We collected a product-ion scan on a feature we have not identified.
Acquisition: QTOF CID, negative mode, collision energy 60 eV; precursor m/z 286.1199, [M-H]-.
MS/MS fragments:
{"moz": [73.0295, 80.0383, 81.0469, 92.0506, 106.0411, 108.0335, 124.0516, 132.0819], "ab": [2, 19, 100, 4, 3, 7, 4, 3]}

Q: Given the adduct [M-H]-, what is the neutral mass? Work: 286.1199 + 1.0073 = 287.1272 Da.
Accurate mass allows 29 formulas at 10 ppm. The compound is C15H17N3O3 (+0.6 ppm, 9 rings plus double bonds).
Consistent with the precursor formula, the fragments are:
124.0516 C5H6N3O-, loss of C10H10O2
108.0335 C5H4N2O-, loss of C10H12NO2
92.0506 C6H6N-, loss of C9H10N2O3
81.0469 C4H5N2-, loss of C11H11NO3
80.0383 C4H4N2-, loss of C11H12NO3
Substructures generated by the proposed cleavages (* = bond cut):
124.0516 *NC(=O)c1c[nH]c(C)n1
108.0335 *C(=O)c1c[nH]c(C)n1
92.0506 *Nc1ccc(*)cc1
81.0469 *c1c[nH]c(C)n1
We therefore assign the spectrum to Cc1nc(C(=O)Nc2ccc(CC(C)C(=O)O)cc2)c[nH]1, a compound of formula C15H17N3O3.
